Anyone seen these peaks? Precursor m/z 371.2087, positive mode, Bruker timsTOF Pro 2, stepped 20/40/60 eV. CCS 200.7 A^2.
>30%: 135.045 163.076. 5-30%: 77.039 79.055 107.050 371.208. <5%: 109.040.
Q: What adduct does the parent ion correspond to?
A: [M+H]+
Q: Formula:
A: C20H26N4O3
Q: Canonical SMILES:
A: CCOc1ccc(C(=O)N2CCC(NC(=O)c3cnn(C)c3)CC2)cc1C
